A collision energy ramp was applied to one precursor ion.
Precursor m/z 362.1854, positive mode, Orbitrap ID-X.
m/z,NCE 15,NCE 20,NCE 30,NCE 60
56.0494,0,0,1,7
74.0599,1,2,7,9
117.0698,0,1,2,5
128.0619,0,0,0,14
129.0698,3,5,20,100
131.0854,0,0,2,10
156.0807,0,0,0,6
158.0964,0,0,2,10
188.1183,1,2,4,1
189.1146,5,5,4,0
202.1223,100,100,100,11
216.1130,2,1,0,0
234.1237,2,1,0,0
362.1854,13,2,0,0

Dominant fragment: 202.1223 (C13H16NO+) at low energy, 129.0698 (C10H9+) at high energy.
Adduct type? [M+H]+
Formula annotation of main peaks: 202.1223 C13H16NO+, 158.0964 C11H12N+, 129.0698 C10H9+, 128.0619 C10H8+
Formula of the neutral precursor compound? C22H23N3O2
SMILES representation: Cc1ccccc1-c1noc(CN2CCOC3(CCc4ccccc43)C2)n1
State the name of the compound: 4'-{[3-(2-methylphenyl)-1,2,4-oxadiazol-5-yl]methyl}-2,3-dihydrospiro[indene-1,2'-morpholine]
